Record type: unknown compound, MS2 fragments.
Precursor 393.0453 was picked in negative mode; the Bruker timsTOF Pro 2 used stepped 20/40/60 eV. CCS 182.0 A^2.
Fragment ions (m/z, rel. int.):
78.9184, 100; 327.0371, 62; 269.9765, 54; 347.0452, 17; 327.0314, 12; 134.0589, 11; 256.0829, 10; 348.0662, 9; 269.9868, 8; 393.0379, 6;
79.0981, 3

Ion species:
[M+HCOO]-
Q: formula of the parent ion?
C14H19BrFN2O5-
Substructure-indicative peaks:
78.9184 = bromide
Write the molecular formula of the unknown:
C13H18BrFN2O3
Which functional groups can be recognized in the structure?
methoxy, urea, benzene ring, aryl bromide
Compound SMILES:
COc1cc(CNC(=O)NCCCF)cc(Br)c1OC
